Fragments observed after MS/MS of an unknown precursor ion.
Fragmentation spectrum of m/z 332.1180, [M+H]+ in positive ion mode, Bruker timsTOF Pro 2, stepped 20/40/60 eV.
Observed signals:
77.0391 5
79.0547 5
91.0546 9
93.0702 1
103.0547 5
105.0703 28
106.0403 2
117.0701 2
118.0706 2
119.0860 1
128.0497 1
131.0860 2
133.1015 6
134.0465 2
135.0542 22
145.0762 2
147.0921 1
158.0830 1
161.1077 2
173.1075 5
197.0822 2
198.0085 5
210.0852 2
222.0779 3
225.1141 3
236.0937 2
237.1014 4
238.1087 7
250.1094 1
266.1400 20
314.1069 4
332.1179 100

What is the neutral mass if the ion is [M+H]+? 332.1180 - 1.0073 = 331.1107 Da.
A 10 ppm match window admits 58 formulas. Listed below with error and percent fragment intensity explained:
C15H17N5O2S +1.3 ppm, 97%
C12H18FN5O3S -2.2 ppm, 94%
C10H12F3N9O -2.9 ppm, 84%
C12H15F2N5O4 +4.6 ppm, 83%
On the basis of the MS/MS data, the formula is C15H17N5O2S (+1.3 ppm; 10 rings and double bonds).
Product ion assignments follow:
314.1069 C15H16N5OS+, loss of water (H2O)
198.0085 C5H4N5O2S+, loss of C10H14
133.1015 C10H13+, loss of C5H5N5O2S
105.0703 C8H9+, loss of C7H9N5O2S
103.0547 C8H7+, loss of C7H11N5O2S
91.0546 C7H7+, loss of C8H11N5O2S; benzyl/tropylium
77.0391 C6H5+, loss of C9H13N5O2S; phenyl
These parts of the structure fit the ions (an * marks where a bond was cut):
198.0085 *S(=O)(=O)Nc1nc2cnccn2n1
133.1015 *c1ccc(CC)c(CC)c1
Hit: 3,4-diethyl-N-{[1,2,4]triazolo[1,5-a]pyrazin-2-yl}benzene-1-sulfonamide, C15H17N5O2S, CCc1ccc(S(=O)(=O)Nc2nc3cnccn3n2)cc1CC
